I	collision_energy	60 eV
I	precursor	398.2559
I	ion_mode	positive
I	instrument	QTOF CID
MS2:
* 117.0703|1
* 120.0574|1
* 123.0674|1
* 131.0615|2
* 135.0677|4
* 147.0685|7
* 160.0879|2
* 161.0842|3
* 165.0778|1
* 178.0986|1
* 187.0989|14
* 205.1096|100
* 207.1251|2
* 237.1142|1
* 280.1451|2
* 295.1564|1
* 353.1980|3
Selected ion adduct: [M+H]+. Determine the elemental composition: C22H31N5O2. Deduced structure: COCC1(c2ccccc2)CN(c2cc(N3CC(O)CC3CN(C)C)ncn2)C1.
